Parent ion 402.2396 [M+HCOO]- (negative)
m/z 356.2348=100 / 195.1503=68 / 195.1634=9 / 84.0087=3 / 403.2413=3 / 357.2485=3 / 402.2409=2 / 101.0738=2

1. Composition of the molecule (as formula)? C21H31N3O2
2. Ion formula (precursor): C22H32N3O4-
3. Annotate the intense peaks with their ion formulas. 356.2348 C21H30N3O2-, 195.1634 C12H21NO-, 195.1503 C11H19N2O-
4. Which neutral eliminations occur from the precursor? CH2O2 (formic acid from the adduct) to 356.2348
5. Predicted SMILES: CCC(NC(=O)N1CCN(C(C)=O)C2(CCCCC2)C1)c1ccccc1
6. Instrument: Bruker timsTOF Pro 2
7. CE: 20 eV
8. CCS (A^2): 201.2
